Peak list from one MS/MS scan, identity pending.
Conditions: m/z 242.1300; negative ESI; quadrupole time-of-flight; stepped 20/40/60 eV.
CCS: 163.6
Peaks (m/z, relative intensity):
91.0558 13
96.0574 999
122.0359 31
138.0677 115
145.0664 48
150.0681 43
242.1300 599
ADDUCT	[M-H]-
FORMULA	C14H17N3O
SMILES	Cc1cc(NC(=O)CCCc2ccccc2)[nH]n1
